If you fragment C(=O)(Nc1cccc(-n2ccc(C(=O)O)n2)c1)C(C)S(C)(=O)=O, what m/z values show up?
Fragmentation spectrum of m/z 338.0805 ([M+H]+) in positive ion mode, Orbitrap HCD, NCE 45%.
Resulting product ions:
123.0552, 13; 146.0599, 8 [C9H8NO+]; 171.0917, 22; 173.0710, 46 [C10H9N2O+]; 184.0869, 82 [C11H10N3+]
185.0948, 18 [C11H11N3+]; 198.0661, 100 [C11H8N3O+]; 204.0769, 12 [C10H10N3O2+]; 212.0819, 72 [C12H10N3O+]; 213.0896, 14 [C12H11N3O+]
258.0873, 8 [C13H12N3O3+]; 338.0804, 11 [C14H16N3O5S+]
